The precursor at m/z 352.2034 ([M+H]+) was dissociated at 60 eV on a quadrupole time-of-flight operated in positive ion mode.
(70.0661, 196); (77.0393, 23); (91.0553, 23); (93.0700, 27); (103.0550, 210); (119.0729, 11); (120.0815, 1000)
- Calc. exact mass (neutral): 351.1947
- Possible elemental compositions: C21H25N3O2 (+4.1 ppm), C13H26F5N3O2 (+4.6 ppm), C11H29N9S2 (-7.4 ppm); 30 CHNOPSFCl formulas within 10 ppm
- What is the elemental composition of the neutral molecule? C21H25N3O2
- Give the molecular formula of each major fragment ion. 120.0815 C8H10N+, 103.0550 C8H7+, 70.0661 C4H8N+
- Single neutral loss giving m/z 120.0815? C13H16N2O2
- Substructures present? amide, secondary amine, benzene ring, pyrrolidine
- Identify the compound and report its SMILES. O=C(CC1CCCN1)NC(Cc1ccccc1)C(=O)Nc1ccccc1
